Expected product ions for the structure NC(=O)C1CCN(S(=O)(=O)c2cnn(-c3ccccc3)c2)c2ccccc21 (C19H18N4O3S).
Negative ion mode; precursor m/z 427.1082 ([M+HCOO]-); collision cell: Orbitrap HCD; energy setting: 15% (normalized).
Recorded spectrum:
#1 (44.998,100%)
#2 (381.102,87%) (C19H17N4O3S-)
#3 (207.023,31%) (C9H7N2O2S-)
#4 (41.998,12%) (CNO-)
#5 (206.015,2%)
